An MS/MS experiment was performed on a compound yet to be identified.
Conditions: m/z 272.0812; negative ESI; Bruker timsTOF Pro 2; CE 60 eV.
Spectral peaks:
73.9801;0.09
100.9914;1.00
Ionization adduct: [M-H]-
Top-ranked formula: C11H16ClN3O3
Annotation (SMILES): CCC(NC(=O)C(C)(C)n1cc(Cl)cn1)C(=O)O
